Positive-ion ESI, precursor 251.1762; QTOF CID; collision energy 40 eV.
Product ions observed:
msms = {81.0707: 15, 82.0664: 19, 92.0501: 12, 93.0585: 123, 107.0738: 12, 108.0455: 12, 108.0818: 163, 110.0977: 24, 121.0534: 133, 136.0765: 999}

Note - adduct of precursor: [M+H]+. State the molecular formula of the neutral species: C14H22N2O2. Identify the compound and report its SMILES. CCc1c(C(=O)NCC2CCCC2O)ccn1C. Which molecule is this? 2-ethyl-N-{[(1R,2S)-2-hydroxycyclopentyl]methyl}-1-methyl-1H-pyrrole-3-carboxamide.
